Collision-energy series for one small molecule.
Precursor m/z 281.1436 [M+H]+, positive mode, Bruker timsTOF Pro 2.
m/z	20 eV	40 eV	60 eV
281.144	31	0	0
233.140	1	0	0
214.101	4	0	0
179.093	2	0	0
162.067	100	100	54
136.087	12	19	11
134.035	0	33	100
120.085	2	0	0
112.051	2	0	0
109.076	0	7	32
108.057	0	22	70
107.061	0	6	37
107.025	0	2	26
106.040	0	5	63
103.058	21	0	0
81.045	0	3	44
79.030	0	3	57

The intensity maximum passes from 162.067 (C8H8N3O+) at low energy to 134.035 (C6H4N3O+) at high energy.
{"formula": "C13H20N4OS", "smiles": "C1CC1c1ncc(NC(=O)NC(CC)CSC)cn1", "name": "1-(2-cyclopropylpyrimidin-5-yl)-3-[1-(methylsulfanyl)butan-2-yl]urea"}
